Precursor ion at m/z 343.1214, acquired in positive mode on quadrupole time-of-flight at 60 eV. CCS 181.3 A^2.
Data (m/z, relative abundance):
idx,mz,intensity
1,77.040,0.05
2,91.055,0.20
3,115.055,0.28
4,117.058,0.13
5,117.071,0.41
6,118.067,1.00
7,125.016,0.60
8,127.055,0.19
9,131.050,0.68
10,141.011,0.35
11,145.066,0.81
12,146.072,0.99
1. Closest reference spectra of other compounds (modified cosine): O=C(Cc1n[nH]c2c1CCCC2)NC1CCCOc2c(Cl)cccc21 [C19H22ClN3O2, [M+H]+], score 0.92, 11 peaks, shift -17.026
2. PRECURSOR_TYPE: [M+H]+
3. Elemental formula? C19H19ClN2O2
4. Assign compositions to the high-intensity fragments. 145.066 C10H9O+, 131.050 C9H7O+, 125.016 C7H6Cl+, 118.067 C8H8N+, 117.071 C9H9+
5. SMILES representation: c1cc(Cl)c2c(c1)C(NC(=O)C1CCc3cccnc31)CCCO2
